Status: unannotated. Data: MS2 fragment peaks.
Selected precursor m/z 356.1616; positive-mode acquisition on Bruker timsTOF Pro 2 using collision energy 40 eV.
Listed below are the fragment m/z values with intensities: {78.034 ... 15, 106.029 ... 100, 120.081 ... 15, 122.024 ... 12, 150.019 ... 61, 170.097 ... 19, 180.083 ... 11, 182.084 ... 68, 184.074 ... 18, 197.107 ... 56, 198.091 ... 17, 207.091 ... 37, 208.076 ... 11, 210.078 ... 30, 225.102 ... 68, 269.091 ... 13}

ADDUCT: [M+H]+
NEUTRAL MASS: 355.1532
PRECURSOR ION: C19H22N3O4+
FRAGMENTS: 225.102 C14H13N2O+; 182.084 C12H10N2+; 170.097 C12H12N+; 150.019 C7H4NO3+; 106.029 C6H4NO+
FORMULA: C19H21N3O4
RDBE: 11
GROUPS: carboxylic acid; amide; tertiary amine; benzene ring; pyridine; morpholine
SMILES: Cc1ccc(CN2CCOCC2)cc1NC(=O)c1ccc(C(=O)O)nc1
NAME: 5-({2-methyl-5-[(morpholin-4-yl)methyl]phenyl}carbamoyl)pyridine-2-carboxylic acid
